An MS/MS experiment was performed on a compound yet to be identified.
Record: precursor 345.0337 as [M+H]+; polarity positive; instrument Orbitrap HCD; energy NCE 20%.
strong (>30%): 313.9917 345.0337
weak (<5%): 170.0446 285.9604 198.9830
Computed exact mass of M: 344.0265. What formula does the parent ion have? C13H15Cl2N4OS+. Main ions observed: 313.9917 C12H10Cl2N3OS+. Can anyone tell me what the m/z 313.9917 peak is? C12H10Cl2N3OS+. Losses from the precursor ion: CH5N (methylamine) to 313.9917. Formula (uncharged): C13H14Cl2N4OS. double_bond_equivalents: 8. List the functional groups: amide; thioether; benzene ring; aryl chloride. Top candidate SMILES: CCn1c(SCC(=O)NC)nnc1-c1ccc(Cl)cc1Cl.
